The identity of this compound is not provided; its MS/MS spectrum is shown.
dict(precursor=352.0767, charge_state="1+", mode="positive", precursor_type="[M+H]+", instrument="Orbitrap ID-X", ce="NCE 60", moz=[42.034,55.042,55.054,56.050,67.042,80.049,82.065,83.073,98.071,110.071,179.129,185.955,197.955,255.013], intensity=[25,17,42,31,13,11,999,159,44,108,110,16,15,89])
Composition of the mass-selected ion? C14H19BrN5O+
Write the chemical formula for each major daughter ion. 255.013 C10H12BrN2O+, 179.129 C9H15N4+, 110.071 C5H8N3+, 98.071 C4H8N3+, 83.073 C5H9N+, 82.065 C5H8N+, 56.050 C3H6N+, 55.054 C4H7+
m/z 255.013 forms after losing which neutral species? C4H7N3
Identify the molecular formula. C14H18BrN5O
Enter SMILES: Cc1nnc(CN2CCC(Oc3ccncc3Br)C2)n1C
